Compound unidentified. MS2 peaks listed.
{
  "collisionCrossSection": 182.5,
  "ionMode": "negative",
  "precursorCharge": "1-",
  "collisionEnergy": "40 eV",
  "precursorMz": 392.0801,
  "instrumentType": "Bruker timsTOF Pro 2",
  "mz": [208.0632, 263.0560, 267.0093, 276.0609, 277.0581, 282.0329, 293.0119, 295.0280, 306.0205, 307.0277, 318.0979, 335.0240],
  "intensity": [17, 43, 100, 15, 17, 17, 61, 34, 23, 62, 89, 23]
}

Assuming [M-H]-, subtracting the adduct gives 392.0801 + 1.0073 = 393.0874 Da for the neutral.
Mass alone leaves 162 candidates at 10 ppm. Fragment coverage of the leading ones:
C10H14F2N9O4P -0.2 ppm, 100%
C12H20N5O6PS +0.5 ppm, 97%
C17H14F3N5OS +0.7 ppm, 100%
C10H22F2N5O3PS2 +1.0 ppm, 100%
C11H16FN7O6S +1.8 ppm, 100%
Both C17H14F3N5OS and C10H14F2N9O4P account for the product ions equally. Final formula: C17H14F3N5OS (+0.7 ppm, RDBE 12).
Interpretation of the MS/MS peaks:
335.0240 C14H6F3N4OS-, loss of C3H7N
307.0277 C13H6F3N4S-, loss of C4H7NO
295.0280 C12H6F3N4S-, loss of C5H7NO
293.0119 C12H4F3N4S-, loss of C5H9NO
263.0560 C12H6F3N4-, loss of C5H7NOS
Each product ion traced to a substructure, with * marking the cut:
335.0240 *C(=O)CSc1nc(C(F)(F)F)nc2c1cnn2-c1ccccc1
307.0277 *CSc1nc(C(F)(F)F)nc2c1cnn2-c1ccccc1
295.0280 *Sc1nc(C(F)(F)F)nc2c1cnn2-c1ccccc1
293.0119 *Sc1nc(C(F)(F)F)nc2c1cnn2-c1ccccc1
Taken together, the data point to C=CCNC(=O)CSc1nc(C(F)(F)F)nc2c1cnn2-c1ccccc1 (C17H14F3N5OS).
